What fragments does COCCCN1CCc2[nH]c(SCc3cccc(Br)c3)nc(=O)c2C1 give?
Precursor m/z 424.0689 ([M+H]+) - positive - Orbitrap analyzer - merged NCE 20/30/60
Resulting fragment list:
strong (>30%): 424.068 [C18H23BrN3O2S+] 44.049 [C2H6N+] 168.965 [C7H6Br+] 102.091 [C5H12NO+] 322.984 [C13H12BrN2OS+]
weak (<5%): 366.014 392.042 [C17H19BrN3OS+]
